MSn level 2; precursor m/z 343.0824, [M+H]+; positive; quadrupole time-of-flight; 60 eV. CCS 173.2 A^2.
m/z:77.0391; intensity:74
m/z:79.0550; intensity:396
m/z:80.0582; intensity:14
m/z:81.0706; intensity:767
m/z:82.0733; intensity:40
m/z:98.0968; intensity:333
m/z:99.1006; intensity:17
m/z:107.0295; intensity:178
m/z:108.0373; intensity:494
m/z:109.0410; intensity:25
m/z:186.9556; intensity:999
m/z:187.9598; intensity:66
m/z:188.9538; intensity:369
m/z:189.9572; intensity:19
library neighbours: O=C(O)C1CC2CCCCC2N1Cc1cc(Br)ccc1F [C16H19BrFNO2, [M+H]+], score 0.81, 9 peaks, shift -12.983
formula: C15H20BrFN2O
fragments: 186.9556 C7H5BrF+; 108.0373 C7H5F+; 81.0706 C6H9+
rdbe: 6
smiles: CC(=O)NC1CCC(NCc2cc(F)cc(Br)c2)CC1
name: N-(4-{[(3-bromo-5-fluorophenyl)methyl]amino}cyclohexyl)acetamide
